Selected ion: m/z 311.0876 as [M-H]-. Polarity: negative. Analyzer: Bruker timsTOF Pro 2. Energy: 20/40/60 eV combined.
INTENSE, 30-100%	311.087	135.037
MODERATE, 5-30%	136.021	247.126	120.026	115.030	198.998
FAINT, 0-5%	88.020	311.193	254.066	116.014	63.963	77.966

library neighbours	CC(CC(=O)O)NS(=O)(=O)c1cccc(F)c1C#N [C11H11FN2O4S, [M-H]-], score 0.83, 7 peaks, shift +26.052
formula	C14H17FN2O3S
smiles	CC1(CO)CCCC1NS(=O)(=O)c1cccc(F)c1C#N
